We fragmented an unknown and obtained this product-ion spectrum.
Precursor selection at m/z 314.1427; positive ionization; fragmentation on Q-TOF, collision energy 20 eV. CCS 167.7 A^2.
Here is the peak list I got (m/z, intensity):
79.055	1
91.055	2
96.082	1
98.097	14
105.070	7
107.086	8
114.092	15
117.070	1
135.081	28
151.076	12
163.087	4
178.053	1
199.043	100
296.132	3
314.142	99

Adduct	[M+H]+
Formula	C15H23NO4S
Smiles	OCC1CN(S(=O)(=O)c2ccc(OC)c(C)c2C)CC1C
